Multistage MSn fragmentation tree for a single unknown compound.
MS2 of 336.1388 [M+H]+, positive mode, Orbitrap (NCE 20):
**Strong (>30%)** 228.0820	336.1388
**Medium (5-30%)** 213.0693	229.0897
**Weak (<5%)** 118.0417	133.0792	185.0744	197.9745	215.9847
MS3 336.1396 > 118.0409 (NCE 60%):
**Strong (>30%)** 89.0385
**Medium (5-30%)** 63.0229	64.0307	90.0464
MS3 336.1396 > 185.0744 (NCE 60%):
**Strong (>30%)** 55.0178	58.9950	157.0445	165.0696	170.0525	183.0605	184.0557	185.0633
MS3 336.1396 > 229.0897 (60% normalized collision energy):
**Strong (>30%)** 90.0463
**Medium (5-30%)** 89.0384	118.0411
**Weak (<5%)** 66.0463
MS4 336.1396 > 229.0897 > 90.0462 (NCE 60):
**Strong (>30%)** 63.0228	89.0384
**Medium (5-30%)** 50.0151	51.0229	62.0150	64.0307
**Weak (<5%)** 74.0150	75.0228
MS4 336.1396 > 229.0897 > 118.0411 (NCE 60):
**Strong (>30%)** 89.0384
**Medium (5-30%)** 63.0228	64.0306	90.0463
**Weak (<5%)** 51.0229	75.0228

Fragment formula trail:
C21H19FNO2+ -(C13H13FNO)-> C8H6O+
C21H19FNO2+ -(C7H7O)-> C14H12FNO+ -(C7H6FNO)-> C7H6+
C21H19FNO2+ -(C7H7O)-> C14H12FNO+ -(C6H6FN)-> C8H6O+
Neutral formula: C21H18FNO2
SMILES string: c1ccc(C)cc1OCc1ccc(C(=O)Nc2ccc(F)cc2)cc1
